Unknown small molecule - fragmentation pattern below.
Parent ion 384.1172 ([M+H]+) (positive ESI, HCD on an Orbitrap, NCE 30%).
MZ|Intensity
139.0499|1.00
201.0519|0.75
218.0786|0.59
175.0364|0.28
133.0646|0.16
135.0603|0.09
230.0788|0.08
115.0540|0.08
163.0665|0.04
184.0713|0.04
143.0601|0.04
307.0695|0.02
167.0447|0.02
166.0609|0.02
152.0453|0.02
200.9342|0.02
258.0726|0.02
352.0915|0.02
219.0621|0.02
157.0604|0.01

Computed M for [M+H]+: 384.1172 - 1.0073 = 383.1099
The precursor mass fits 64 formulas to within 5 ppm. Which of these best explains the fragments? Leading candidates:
C12H14FN9O5 -0.7 ppm, 99%
C14H17F4N3O5 -1.3 ppm, 98%
C17H16F3N3O4 +1.7 ppm, 99%
C13H18N7O5P -2.0 ppm, 97%
C15H13N9O4 +2.3 ppm, 95%
Peak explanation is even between C17H16F3N3O4 and C12H14FN9O5. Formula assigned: C17H16F3N3O4 (+1.7 ppm, RDBE 10).
Assigned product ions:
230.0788 C11H11F3NO+, loss of C6H6N2O3
218.0786 C10H11F3NO+, loss of C7H6N2O3
201.0519 C10H8F3O+, loss of C7H9N3O3
175.0364 C8H6F3O+, loss of C9H11N3O3
139.0499 C6H7N2O2+, loss of C11H10F3NO2
133.0646 C9H9O+, loss of C8H8F3N3O3
115.0540 C9H7+, loss of C8H10F3N3O4
Bond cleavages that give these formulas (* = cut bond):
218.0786 *NC1(c2ccc(OC(F)(F)F)cc2)CC1
201.0519 *C1(c2ccc(OC(F)(F)F)cc2)CC1
139.0499 *Cn1cc(C(=O)OC)cn1
133.0646 *Oc1ccc(C2(*)CC2)cc1
Our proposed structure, COC(=O)c1cnn(CC(=O)NC2(c3ccc(OC(F)(F)F)cc3)CC2)c1, matches the formula C17H16F3N3O4.
